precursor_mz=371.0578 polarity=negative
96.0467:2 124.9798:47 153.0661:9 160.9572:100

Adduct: [M-H]-
Neutral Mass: 372.0644
Candidate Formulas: C16H18Cl2N2O4 (+1.9 ppm), C13H18ClFO9 (+7.4 ppm), C12H18FO10P (+7.8 ppm); 171 CHNOPSFCl formulas within 10 ppm
Formula: C16H18Cl2N2O4
Fragments: 160.9572 C6H3Cl2O-, 153.0661 C7H9N2O2-, 124.9798 C6H2ClO-
Smiles: CC(Oc1ccc(Cl)cc1Cl)C(=O)NC1CC(=O)N(C(C)C)C1=O
Instrument: Bruker timsTOF Pro 2
Collision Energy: 60 eV
Ccs: 184.4
